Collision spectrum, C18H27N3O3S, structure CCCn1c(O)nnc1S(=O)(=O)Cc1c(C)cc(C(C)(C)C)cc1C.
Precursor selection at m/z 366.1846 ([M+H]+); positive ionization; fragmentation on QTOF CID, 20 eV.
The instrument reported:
strong (>30%): 175.1486 [C13H19+] 302.2227
medium (5-30%): 260.1746
weak (<5%): 204.1156 205.1169 246.1591
CCS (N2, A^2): 186.0
